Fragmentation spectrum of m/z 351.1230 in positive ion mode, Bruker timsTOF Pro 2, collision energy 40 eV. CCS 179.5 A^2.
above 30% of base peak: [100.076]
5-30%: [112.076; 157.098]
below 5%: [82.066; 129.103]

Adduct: [M+H]+
Formula: C16H19ClN4O3
Groups: amide, tertiary amine, benzene ring, morpholine, aryl chloride
Smiles: CC1OCCN(CCc2nc(-c3cccc(Cl)c3)no2)C1C(N)=O
